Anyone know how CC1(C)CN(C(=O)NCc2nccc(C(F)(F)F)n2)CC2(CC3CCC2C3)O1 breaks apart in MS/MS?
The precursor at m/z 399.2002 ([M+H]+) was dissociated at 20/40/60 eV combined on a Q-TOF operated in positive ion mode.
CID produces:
77.0398, 3.5 / 79.0554, 18.2 / 81.0709, 2.4 = C6H9+ / 91.0554, 2.8 / 107.0866, 15.3
125.0970, 8.7 = C8H13O+ / 148.1131, 2.2 / 150.1287, 8.2 / 161.0331, 5.4 = C6H4F3N2+ / 176.1079, 6.0
176.1446, 8.4 / 178.0599, 7.3 / 178.1601, 49.2 / 196.1709, 10.2 = C12H22NO+ / 204.0392, 12.8 = C7H5F3N3O+
204.1395, 5.1 / 222.1499, 2.4 = C13H20NO2+ / 275.1128, 2.5 = C11H14F3N4O+ / 381.1910, 57.2 = C19H24F3N4O+ / 399.2021, 100.0 = C19H26F3N4O2+
